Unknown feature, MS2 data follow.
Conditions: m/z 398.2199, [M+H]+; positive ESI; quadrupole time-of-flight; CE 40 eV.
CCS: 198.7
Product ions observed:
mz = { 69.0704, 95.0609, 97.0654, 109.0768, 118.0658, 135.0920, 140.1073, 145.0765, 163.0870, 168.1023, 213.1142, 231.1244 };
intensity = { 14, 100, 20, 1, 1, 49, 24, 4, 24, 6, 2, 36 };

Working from [M+H]+: M = 398.2199 - 1.0073 = 397.2126 Da.
With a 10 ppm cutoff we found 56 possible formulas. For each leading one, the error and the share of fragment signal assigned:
C18H28FN5O4 +0.2 ppm, 100%
C19H32N3O4P -1.1 ppm, 100%
C20H32ClN3O3 -1.5 ppm, 100%
C21H27N5O3 +3.1 ppm, 100%
C15H28N9O2P +5.7 ppm, 100%
Tie-break: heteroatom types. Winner C21H27N5O3 (+3.1 ppm, RDBE 11); runner-up C18H28FN5O4 needs more element kinds.
Product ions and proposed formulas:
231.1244 C12H15N4O+, loss of C9H13NO2
168.1023 C9H14NO2+, loss of C12H14N4O
163.0870 C9H11N2O+, loss of C12H17N3O2
145.0765 C9H9N2+, loss of C12H19N3O3
140.1073 C8H14NO+, loss of C13H14N4O2
135.0920 C8H11N2+, loss of C13H17N3O3
97.0654 C6H9O+, loss of C15H19N5O2
95.0609 C5H7N2+, loss of C16H21N3O3
69.0704 C5H9+, loss of C16H19N5O3
Structural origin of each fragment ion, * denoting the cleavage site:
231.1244 *Nc1cccc(NC(=O)C(C)n2cccn2)c1
168.1023 *C(=O)C(C)NC(=O)C1CCCC1
140.1073 *C(C)NC(=O)C1CCCC1
97.0654 *C(=O)C1CCCC1
So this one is 2-(cyclopentylformamido)-N-{3-[2-(1H-pyrazol-1-yl)propanamido]phenyl}propanamide, C21H27N5O3, with SMILES CC(NC(=O)C1CCCC1)C(=O)Nc1cccc(NC(=O)C(C)n2cccn2)c1.
Similar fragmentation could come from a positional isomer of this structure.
